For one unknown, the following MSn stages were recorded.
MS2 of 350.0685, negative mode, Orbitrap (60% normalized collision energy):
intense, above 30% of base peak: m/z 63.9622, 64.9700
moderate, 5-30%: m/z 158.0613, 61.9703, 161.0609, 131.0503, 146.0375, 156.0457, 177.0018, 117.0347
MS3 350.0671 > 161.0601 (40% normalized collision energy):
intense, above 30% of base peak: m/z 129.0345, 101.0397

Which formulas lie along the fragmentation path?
C14H15F3NO4S- -(C4H6F3NO2S)-> C10H9O2-
adduct: [M-H]-
formula: C14H16F3NO4S
smiles: COC(CNS(=O)(=O)CCC(F)(F)F)c1cc2ccccc2o1
